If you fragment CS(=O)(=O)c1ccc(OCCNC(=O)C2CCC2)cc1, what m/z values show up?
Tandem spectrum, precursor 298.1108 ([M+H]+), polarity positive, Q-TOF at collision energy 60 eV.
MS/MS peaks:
Mass	94.0413	98.0605	126.0918
Abund	14	100	7
ion	C6H6O+	C5H8NO+	C7H12NO+
CCS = 169.2
